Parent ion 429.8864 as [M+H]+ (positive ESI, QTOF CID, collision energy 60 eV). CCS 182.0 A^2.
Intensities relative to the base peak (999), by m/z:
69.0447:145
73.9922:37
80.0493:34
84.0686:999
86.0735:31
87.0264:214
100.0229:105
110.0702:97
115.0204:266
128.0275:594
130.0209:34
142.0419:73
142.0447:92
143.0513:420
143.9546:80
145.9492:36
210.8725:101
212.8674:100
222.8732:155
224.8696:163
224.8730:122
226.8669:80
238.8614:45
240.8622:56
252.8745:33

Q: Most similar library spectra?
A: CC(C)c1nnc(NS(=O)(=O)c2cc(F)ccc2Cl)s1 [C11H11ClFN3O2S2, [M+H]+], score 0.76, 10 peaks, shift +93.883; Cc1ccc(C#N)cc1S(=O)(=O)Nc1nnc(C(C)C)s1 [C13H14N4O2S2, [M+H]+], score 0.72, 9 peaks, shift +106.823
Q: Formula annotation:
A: C11H10BrCl2N3O2S2
Q: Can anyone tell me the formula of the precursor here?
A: C11H11BrCl2N3O2S2+
Q: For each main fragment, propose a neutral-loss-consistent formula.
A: 142.0447 C5H8N3S+; 128.0275 C4H6N3S+
Q: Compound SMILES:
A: CC(C)c1nnc(NS(=O)(=O)c2cc(Br)c(Cl)cc2Cl)s1
